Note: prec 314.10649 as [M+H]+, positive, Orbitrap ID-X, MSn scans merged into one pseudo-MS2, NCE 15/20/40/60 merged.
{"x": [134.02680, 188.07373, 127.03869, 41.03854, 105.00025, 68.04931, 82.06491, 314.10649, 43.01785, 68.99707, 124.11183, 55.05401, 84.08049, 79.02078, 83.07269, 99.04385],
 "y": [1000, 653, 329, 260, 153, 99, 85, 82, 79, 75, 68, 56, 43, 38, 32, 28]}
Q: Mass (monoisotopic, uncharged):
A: 313.0984
Q: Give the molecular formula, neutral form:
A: C14H19NO5S
Q: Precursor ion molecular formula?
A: C14H20NO5S+
Q: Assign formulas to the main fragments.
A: 188.07373 C8H14NO2S+; 134.02680 C4H8NO2S+; 127.03869 C6H7O3+
Q: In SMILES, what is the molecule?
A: Cc1cc(OC2CCN(S(=O)(=O)C3CC3)CC2)cc(=O)o1
